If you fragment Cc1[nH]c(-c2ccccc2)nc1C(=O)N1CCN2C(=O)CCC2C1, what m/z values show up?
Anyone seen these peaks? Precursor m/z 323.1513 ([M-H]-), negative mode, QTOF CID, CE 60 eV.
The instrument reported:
**High** 157.078 [C10H9N2-]
**Mid** 82.031 [C4H4NO-] 156.068 [C10H8N2-] 182.072 [C11H8N3-]
**Low** 199.089 [C12H11N2O-]
Ion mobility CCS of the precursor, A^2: 182.2
